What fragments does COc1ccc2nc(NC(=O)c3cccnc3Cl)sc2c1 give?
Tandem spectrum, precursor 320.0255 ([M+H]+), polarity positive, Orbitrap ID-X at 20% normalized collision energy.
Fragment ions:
big peaks [30-100%]: 139.9892 [C6H3ClNO+], 320.0254 [C14H11ClN3O2S+]
mid-size peaks [5-30%]: 302.0151 [C14H9ClN3OS+]
small peaks [0-5%]: 182.0266
